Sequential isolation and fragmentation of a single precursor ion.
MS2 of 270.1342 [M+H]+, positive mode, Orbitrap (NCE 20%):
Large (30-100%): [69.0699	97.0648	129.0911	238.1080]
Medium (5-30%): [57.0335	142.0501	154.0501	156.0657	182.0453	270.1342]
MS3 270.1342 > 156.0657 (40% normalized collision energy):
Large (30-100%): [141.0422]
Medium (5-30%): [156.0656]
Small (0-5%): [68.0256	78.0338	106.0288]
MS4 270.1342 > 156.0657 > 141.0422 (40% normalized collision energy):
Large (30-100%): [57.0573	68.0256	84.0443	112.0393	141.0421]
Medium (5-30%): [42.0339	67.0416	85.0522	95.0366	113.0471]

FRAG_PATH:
C13H20NO5+ -(C6H10O2)-> C7H10NO3+ -(CH3)-> C6H7NO3+
{"formula": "C13H19NO5", "class": "Pyridines and derivatives / Hydropyridines", "smiles": "COC(O)(CC(C)C)C1Oc2cc(C)[nH]c(=O)c2O1"}
